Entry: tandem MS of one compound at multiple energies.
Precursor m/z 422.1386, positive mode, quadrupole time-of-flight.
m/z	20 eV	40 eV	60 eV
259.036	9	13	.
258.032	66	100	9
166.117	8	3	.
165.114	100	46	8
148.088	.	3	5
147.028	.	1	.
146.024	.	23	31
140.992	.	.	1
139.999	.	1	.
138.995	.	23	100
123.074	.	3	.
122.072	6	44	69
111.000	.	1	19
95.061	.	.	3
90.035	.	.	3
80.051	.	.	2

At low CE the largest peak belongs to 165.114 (C8H13N4+); by high CE, 138.995 (C7H4ClO+) is largest.
Adduct	[M+H]+
Fragments	258.032 C14H9ClNO2+, 165.114 C8H13N4+, 146.024 C8H4NO2+, 138.995 C7H4ClO+, 122.072 C6H8N3+, 111.000 C6H4Cl+
Formula	C22H20ClN5O2
Smiles	O=C(Nc1ccccc1C(=O)N1CCN(c2ncccn2)CC1)c1ccc(Cl)cc1
Name	4-chloro-N-{2-[4-(pyrimidin-2-yl)piperazine-1-carbonyl]phenyl}benzamide
